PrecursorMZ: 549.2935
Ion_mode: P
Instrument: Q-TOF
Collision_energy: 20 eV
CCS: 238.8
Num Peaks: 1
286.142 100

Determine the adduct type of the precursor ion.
[2M+Na]+
Neutral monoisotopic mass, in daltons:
263.1521
What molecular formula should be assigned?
C15H21NO3
